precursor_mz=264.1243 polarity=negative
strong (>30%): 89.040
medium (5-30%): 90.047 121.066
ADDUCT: [M-H]-
NEUTRAL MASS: 265.1314
CANDIDATE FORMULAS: C14H19NO4 (+0.6 ppm), C15H15N5 (-4.4 ppm), C7H16FN7O3 (+6.5 ppm), C12H24FNS2 (-7.0 ppm), C12H16FN5O (-8.7 ppm); 13 CHNOPSFCl formulas within 10 ppm
FORMULA: C14H19NO4
FRAGMENTS: 121.066 C8H9O-, 90.047 C7H6-, 89.040 C7H5-
SMILES: CCN(CCC(=O)O)C(=O)c1ccc(COC)cc1
NAME: 3-{N-ethyl-1-[4-(methoxymethyl)phenyl]formamido}propanoic acid
INSTRUMENT: Bruker timsTOF Pro 2
COLLISION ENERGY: 60 eV
CCS: 171.1
